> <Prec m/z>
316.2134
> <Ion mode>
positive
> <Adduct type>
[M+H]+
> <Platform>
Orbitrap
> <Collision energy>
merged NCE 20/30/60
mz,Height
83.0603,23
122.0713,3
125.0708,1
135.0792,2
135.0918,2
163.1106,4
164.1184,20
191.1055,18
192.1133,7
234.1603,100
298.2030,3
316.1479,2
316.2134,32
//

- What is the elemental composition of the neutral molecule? C17H25N5O
- What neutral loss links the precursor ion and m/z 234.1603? C4H6N2
- Predicted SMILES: CC(C)Cc1cc(N2CCC(O)(c3nccn3C)CC2)ncn1
